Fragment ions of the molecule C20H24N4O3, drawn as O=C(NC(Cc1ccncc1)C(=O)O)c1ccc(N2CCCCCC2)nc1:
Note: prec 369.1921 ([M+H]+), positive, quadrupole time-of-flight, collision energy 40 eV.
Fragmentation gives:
[104.0503,6] = C7H6N+ | [150.0559,100] = C8H8NO2+ | [176.1327,2] = C11H16N2+
[177.1391,5] = C11H17N2+ | [203.1186,46] = C12H15N2O+ | [220.1451,41] = C12H18N3O+
CCS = 198.0
